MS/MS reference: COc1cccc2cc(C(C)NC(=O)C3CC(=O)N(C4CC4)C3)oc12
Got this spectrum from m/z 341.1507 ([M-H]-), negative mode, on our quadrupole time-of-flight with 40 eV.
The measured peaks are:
• 98.025 46 [C4H4NO2-]
• 132.022 100 [C8H4O2-]
• 134.038 11 [C8H6O2-]
• 147.045 36 [C9H7O2-]
• 150.055 8 [C8H8NO2-]
• 158.036 11 [C10H6O2-]
• 159.045 57 [C10H7O2-]
• 160.041 11 [C9H6NO2-]
• 174.056 16 [C10H8NO2-]
• 175.064 34 [C10H9NO2-]
• 190.088 13 [C11H12NO2-]
• 202.048 7
• 205.098 6
• 311.104 11 [C17H15N2O4-]
• 325.120 26 [C18H17N2O4-]
